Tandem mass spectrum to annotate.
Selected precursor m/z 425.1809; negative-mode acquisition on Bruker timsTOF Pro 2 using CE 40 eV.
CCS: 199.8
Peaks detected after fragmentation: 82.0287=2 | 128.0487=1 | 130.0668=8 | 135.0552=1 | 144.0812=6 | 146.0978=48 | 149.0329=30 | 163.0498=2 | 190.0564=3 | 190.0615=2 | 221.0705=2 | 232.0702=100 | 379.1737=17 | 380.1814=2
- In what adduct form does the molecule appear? [M+HCOO]-
- Neutral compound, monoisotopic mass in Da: 380.1824
- Molecular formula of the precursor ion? C20H24F3N4O3-
- Annotate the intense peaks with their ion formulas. 232.0702 C9H9F3N3O-, 149.0329 C5H4F3N2-, 146.0978 C10H12N-
- Give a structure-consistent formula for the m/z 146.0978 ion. C10H12N-
- Which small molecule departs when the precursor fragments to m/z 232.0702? C11H15NO2
- Which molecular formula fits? C19H23F3N4O
- Total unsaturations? 9
- Functional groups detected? amide, aniline nitrogen, benzene ring, pyrazole, trifluoromethyl
- Can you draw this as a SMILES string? CC1CCc2ccccc2N1CCC(=O)NCc1cn(C)nc1C(F)(F)F
